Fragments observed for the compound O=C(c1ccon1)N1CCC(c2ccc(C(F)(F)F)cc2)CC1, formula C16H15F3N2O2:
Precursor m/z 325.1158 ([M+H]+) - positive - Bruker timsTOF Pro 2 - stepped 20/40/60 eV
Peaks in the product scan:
325.117:100 305.110:44 256.095:7 213.089:23 193.083:14 185.058:33 173.064:9 165.052:23 159.042:44 129.071:7 109.046:7 96.009:27
Ion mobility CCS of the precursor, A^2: 176.4
